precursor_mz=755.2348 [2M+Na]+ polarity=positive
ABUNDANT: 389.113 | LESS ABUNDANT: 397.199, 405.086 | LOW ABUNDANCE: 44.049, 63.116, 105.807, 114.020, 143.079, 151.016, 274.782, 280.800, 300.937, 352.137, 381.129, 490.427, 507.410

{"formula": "C15H21F3N2O3S", "smiles": "CC1(C)CN(c2ccc(S(N)(=O)=O)c(C(F)(F)F)c2)CC(C)(C)O1", "instrument": "Bruker timsTOF Pro 2", "collision_energy": "20 eV", "ccs": "277.8"}
